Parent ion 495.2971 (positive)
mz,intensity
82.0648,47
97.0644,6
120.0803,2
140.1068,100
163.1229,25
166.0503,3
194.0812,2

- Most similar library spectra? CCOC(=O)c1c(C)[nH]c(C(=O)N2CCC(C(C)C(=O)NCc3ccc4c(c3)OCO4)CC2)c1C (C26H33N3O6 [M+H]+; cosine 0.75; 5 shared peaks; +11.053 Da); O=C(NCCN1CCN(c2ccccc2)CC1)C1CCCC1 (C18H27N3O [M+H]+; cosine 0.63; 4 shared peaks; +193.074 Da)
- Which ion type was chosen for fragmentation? [M+H]+
- Neutral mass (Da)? 494.2893
- Molecular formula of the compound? C28H38N4O4
- Peak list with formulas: 163.1229 C10H15N2+; 140.1068 C8H14NO+; 97.0644 C6H9O+; 82.0648 C5H8N+
- Structure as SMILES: CCOC(=O)c1c(C)[nH]c(C(=O)N2CCC(C(C)C(=O)N3CCN(c4ccccc4)CC3)CC2)c1C
- MS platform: Orbitrap ID-X
- Collision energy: NCE 60%
